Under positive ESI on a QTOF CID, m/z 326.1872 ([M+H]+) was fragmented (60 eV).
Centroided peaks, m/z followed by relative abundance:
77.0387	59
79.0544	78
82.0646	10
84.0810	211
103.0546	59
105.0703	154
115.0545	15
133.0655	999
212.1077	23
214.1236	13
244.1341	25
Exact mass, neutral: 325.1790. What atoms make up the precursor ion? C19H24N3O2+. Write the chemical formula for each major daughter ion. 133.0655 C9H9O+; 105.0703 C8H9+; 103.0546 C8H7+; 84.0810 C5H10N+; 79.0544 C6H7+; 77.0387 C6H5+. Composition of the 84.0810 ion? C5H10N+. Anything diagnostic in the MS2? 77.0387 = phenyl. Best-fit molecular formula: C19H23N3O2. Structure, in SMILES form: Cc1cnn(CC2CCCN2C(=O)Cc2ccc3c(c2)CCO3)c1.
